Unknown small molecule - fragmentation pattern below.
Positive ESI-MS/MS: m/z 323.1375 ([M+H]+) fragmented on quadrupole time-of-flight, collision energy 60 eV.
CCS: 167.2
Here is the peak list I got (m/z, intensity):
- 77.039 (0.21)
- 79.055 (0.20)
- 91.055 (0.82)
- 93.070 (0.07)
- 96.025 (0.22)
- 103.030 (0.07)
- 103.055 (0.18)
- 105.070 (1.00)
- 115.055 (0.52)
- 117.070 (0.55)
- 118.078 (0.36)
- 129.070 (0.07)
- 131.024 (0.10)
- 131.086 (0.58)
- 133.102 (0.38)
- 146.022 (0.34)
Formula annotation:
C17H17F3N2O
What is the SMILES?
Cc1cccc(C)c1CCNC(=O)c1cccnc1C(F)(F)F
Assigned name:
N-[2-(2,6-dimethylphenyl)ethyl]-2-(trifluoromethyl)pyridine-3-carboxamide
